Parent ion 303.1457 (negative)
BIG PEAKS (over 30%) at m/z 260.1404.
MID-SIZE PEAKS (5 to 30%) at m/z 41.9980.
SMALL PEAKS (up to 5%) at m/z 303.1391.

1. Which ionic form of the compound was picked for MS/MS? [M-H]-
2. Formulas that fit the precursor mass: C15H28O2S2 (-0.3 ppm), C15H20N4O3 (-1.9 ppm), C15H23ClF2N2 (+3.9 ppm); 12 CHNOPSFCl formulas within 5 ppm
3. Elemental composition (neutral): C15H20N4O3
4. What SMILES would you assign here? NC(=O)NC(C)C(=O)NC1CCN(c2ccc(C)cc2)C1=O
5. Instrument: Orbitrap ID-X
6. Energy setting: 15% (normalized)
